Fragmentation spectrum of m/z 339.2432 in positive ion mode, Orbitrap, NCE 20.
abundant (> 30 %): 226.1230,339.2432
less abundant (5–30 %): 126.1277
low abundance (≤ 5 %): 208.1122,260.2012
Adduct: [M+H]+
Formula: C22H30N2O
Fragments: 260.2012 C17H26NO+, 226.1230 C15H16NO+, 208.1122 C15H14N+, 126.1277 C8H16N+
Smiles: C(O)(CCCN1C(C)CCCC1C)(c1ccccc1)c1ccccn1
Name: Pirmenol
